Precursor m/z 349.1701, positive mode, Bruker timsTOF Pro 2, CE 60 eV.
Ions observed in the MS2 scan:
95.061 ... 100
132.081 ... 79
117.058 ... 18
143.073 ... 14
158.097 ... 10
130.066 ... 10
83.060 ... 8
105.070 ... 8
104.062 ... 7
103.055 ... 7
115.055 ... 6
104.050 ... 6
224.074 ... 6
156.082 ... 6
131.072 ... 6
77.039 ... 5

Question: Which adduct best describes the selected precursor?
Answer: [M+H]+
Question: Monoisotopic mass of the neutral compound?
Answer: 348.1620
Question: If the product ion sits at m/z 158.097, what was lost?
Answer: C6H13N3O2S
Question: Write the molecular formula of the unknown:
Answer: C17H24N4O2S
Question: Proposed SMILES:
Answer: CC(c1cccc(N2CCCS2(=O)=O)c1)N(C)Cc1nccn1C
